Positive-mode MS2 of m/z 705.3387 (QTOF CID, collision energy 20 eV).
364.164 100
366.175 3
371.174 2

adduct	[2M+Na]+
formula	C19H23N3O3
fragments	364.164 C19H23N3NaO3+
